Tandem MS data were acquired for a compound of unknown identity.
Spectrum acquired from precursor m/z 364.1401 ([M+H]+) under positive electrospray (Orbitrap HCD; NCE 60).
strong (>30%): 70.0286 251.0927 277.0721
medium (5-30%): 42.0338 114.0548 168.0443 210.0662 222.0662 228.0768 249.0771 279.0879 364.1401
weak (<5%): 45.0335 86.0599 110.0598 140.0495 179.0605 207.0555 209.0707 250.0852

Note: [M+H]+ assumed; M = 364.1401 - 1.0073 = 363.1328 Da.
Candidates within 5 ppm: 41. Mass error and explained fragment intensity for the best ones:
C10H27FN5O2PS2 +0.1 ppm, 97%
C11H18F5N5O3 -0.4 ppm, 94%
C19H17N5O3 -0.9 ppm, 100%
C10H19FN9O3P -1.2 ppm, 99%
C13H18N9O2P +2.0 ppm, 100%
Equal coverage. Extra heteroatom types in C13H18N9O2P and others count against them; C19H17N5O3 stands (-0.9 ppm, RDBE 14).
Fragment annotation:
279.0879 C15H11N4O2+, loss of C4H7NO
277.0721 C15H9N4O2+, loss of morpholine (C4H9NO)
251.0927 C14H11N4O+, loss of C5H7NO2
210.0662 C12H8N3O+, loss of C7H10N2O2
70.0286 C3H4NO+, loss of C16H14N4O2
Structural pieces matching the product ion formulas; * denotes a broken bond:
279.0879 *C(=O)c1cnc2ccc(-c3ccc4oc(N)nc4c3)cn12
277.0721 *C(=O)c1cnc2ccc(-c3ccc4oc(N)nc4c3)cn12
251.0927 *c1cnc2ccc(-c3ccc4oc(N)nc4c3)cn12
We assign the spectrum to Serabelisib, formula C19H17N5O3, SMILES Nc1nc2cc(-c3ccc4ncc(C(=O)N5CCOCC5)n4c3)ccc2o1.
